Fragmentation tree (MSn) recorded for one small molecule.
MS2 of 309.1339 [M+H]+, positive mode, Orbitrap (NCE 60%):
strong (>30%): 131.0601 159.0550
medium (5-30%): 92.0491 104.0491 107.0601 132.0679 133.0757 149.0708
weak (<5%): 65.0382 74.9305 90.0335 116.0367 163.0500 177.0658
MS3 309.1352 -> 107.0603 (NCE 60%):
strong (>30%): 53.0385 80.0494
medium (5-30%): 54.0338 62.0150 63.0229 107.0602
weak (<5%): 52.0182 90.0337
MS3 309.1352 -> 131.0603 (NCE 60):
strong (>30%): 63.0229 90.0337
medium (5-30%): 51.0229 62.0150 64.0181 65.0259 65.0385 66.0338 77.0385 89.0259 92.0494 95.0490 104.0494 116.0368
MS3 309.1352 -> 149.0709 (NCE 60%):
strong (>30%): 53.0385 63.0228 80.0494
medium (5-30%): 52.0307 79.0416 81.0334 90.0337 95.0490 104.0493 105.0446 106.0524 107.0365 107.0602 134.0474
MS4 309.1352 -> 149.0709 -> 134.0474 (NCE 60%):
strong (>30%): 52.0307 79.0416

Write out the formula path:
C17H17N4O2+ -(C11H10N2O2)-> C6H7N2+
C17H17N4O2+ -(C9H10N2O2)-> C8H7N2+
C17H17N4O2+ -(C9H8N2O)-> C8H9N2O+ -(CH3)-> C7H6N2O+
{"formula": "C17H16N4O2", "smiles": "CC(=O)Nc1ccc(NC(=O)c2cccc3ncn(C)c23)cc1"}
